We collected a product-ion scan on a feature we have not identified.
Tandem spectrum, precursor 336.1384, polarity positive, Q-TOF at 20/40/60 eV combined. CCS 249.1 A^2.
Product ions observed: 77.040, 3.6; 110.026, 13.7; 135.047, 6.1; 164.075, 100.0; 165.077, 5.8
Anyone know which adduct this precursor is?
[M+H]+
State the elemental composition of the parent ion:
C16H22N3O3S+
m/z 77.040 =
C6H5+
Any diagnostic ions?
77.040 = phenyl
What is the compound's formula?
C16H21N3O3S
Best-matching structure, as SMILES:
CC1CCS(=O)(=O)CCN1C(=O)NCCc1cccc(C#N)c1
Exam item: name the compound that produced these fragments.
N-[2-(3-cyanophenyl)ethyl]-5-methyl-1,1-dioxo-1lambda6,4-thiazepane-4-carboxamide
